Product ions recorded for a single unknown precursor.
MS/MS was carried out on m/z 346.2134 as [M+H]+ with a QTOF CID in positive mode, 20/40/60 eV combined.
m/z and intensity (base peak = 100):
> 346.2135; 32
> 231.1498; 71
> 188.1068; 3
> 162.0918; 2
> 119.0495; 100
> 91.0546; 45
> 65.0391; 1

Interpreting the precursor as [M+H]+ gives M = 346.2134 - 1.0073, i.e. 345.2061 Da.
Elemental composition C19H27N3O3 (+2.6 ppm, RDBE 8), picked from 27 formulas within 10 ppm.
Consistent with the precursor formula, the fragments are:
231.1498 C14H19N2O+, loss of C5H9NO2
188.1068 C12H14NO+, loss of C7H14N2O2
119.0495 C8H7O+, loss of C11H21N3O2
91.0546 C7H7+, loss of C12H21N3O3
Taken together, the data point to Cc1ccccc1C(=O)N1CCN(C(C)C(=O)N2CCOCC2)CC1 (C19H27N3O3).
Remember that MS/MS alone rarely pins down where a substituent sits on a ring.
